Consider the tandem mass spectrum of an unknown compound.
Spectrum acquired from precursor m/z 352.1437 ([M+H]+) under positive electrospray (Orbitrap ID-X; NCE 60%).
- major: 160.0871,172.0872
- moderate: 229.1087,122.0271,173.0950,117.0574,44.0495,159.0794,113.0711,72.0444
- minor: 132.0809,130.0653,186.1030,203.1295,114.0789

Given [M+H]+, one obtains M = 352.1437 - 1.0073 = 351.1364 Da.
Candidate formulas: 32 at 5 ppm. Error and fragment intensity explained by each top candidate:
C15H21N5O3S -0.2 ppm, 100%
C13H15F2N9O -1.0 ppm, 100%
C18H17F4N3 +1.6 ppm, 94%
C15H19ClFN7 -2.9 ppm, 95%
C10H16F3N9O2 -4.2 ppm, 87%
Fragment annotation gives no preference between C15H21N5O3S and C13H15F2N9O; C15H21N5O3S is the formula (-0.2 ppm, RDBE 8).
What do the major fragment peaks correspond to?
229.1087 C12H13N4O+, loss of C3H9NO2S
172.0872 C10H10N3+, loss of C5H12N2O3S
160.0871 C9H10N3+, loss of C6H12N2O3S
122.0271 C3H8NO2S+, loss of C12H14N4O
44.0495 C2H6N+, loss of C13H16N4O3S
Which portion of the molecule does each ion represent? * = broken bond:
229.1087 *C(=O)NCCn1nc(-c2ccncc2)cc1C
172.0872 *Cn1nc(-c2ccncc2)cc1C
160.0871 *n1nc(-c2ccncc2)cc1C
122.0271 *CN(C)S(C)(=O)=O
Answer: C15H21N5O3S, Cc1cc(-c2ccncc2)nn1CCNC(=O)CN(C)S(C)(=O)=O
